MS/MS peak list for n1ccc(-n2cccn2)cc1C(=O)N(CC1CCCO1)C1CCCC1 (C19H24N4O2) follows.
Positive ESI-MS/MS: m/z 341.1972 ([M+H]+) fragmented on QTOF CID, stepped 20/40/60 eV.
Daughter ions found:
67.055 4
69.045 3
76.018 6
84.081 2
85.065 14
117.046 2
144.057 80
171.067 5
172.052 17
189.078 20
201.077 5
255.124 6
273.135 100
341.198 34
Collision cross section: 183.9
